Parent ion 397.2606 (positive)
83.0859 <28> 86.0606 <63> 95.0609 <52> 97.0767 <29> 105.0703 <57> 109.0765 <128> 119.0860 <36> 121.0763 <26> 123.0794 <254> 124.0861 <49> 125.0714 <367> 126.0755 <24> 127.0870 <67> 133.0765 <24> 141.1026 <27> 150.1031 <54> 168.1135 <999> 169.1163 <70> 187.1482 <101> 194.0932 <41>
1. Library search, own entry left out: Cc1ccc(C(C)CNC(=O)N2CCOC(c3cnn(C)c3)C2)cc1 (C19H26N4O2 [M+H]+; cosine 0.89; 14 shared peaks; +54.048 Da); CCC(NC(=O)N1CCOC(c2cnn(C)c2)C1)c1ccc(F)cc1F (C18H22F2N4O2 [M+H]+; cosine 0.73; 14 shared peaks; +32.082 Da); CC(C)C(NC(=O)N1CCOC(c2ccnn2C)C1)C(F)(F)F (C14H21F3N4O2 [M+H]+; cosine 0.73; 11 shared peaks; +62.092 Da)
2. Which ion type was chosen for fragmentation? [M+H]+
3. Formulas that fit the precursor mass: C17H38Cl2N6 (-0.4 ppm), C23H32N4O2 (+2.0 ppm), C15H37ClN8S (-4.3 ppm); 43 CHNOPSFCl formulas within 10 ppm
4. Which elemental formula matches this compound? C23H32N4O2
5. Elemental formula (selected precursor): C23H33N4O2+
6. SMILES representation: C(Cc1ccc(C2CCCCC2)cc1)NC(=O)N1CCOC(c2cnn(C)c2)C1
7. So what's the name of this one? N-[2-(4-cyclohexylphenyl)ethyl]-2-(1-methyl-1H-pyrazol-4-yl)morpholine-4-carboxamide
8. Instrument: Bruker timsTOF Pro 2
9. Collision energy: 40 eV
10. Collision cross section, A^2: 194.8
